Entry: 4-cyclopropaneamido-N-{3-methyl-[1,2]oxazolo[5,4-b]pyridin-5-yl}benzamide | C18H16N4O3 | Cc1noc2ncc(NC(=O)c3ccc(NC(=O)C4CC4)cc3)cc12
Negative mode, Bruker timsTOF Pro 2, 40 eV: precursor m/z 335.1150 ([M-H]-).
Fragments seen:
peak_mz: [132.020,159.068,160.015,236.047,279.053,319.088,320.093]
h: [2,2,100,3,15,6,21]
CCS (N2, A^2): 189.7
